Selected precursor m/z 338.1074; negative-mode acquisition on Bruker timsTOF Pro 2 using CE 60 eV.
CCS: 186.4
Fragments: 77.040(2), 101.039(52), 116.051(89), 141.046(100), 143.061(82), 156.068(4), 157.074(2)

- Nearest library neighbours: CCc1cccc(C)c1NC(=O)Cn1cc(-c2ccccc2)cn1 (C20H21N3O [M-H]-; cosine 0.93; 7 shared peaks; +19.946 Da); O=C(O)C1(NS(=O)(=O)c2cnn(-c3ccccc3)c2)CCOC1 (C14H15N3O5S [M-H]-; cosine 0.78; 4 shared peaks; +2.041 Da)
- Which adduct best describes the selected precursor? [M-H]-
- Neutral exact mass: 339.1138
- Proposed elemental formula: C19H18ClN3O
- Give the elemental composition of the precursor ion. C19H17ClN3O-
- Major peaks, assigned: 156.068 C10H8N2-; 143.061 C9H7N2-; 141.046 C9H5N2-; 116.051 C8H6N-; 101.039 C8H5-
- Report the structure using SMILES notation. O=C(Cn1cc(-c2ccccc2)cn1)Nc1c(C)cc(C)cc1Cl
- Which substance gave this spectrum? N-(2-chloro-4,6-dimethylphenyl)-2-(4-phenyl-1H-pyrazol-1-yl)acetamide
